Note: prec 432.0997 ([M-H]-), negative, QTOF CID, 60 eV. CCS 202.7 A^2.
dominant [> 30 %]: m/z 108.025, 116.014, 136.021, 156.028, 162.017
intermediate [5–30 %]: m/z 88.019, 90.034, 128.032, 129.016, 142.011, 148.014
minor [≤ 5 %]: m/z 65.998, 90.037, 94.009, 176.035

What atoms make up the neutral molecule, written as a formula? C21H18F3N3O2S. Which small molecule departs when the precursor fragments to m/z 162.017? C15H14N2OS. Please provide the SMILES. O=C(Cn1cccc(C(F)(F)F)c1=O)NC1CCCc2nc(-c3ccccc3)sc21.
